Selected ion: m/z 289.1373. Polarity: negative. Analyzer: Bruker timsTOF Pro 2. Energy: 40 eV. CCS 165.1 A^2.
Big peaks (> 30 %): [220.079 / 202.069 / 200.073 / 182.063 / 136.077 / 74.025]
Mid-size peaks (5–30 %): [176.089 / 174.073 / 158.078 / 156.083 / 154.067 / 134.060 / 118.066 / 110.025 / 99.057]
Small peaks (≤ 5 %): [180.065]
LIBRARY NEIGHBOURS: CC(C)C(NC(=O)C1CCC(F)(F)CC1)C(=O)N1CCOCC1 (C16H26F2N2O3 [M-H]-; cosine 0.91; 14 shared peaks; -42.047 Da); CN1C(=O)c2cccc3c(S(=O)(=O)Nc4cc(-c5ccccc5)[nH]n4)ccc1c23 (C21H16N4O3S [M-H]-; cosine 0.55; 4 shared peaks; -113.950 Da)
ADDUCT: [M-H]-
NEUTRAL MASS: 290.1442
CANDIDATE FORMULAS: C13H20F2N2O3 (+1.3 ppm), C11H22F4N2S (+2.0 ppm), C13H20F6 (-8.1 ppm), C14H27O2PS (-8.1 ppm), C21H19F (-8.6 ppm); 22 CHNOPSFCl formulas within 10 ppm
FORMULA: C13H20F2N2O3
SMILES: O=C(NCC(=O)N1CCOCC1)C1CCC(F)(F)CC1
NAME: 4,4-difluoro-N-[2-(morpholin-4-yl)-2-oxoethyl]cyclohexane-1-carboxamide
